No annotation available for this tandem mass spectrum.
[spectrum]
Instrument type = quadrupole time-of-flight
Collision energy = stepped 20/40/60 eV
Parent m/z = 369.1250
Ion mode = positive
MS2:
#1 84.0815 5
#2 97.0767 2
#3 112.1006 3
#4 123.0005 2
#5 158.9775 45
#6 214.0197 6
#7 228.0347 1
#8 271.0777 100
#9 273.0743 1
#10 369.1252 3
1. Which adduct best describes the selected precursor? [M+H]+
2. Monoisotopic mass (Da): 368.1171
3. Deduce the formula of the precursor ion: C17H23Cl2N4O+
4. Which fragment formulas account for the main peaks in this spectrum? 271.0777 C13H17Cl2N2+, 214.0197 C10H10Cl2N+, 158.9775 C7H5Cl2+, 112.1006 C6H12N2+, 84.0815 C5H10N+
5. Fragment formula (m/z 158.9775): C7H5Cl2+
6. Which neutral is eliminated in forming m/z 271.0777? C4H6N2O
7. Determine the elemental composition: C17H22Cl2N4O
8. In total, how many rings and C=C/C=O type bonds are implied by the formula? 8
9. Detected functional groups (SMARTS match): tertiary amine, benzene ring, piperazine, aryl chloride
10. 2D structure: c1(Cl)ccc(CN2CCN(C(C)c3nc(CC)no3)CC2)cc1Cl
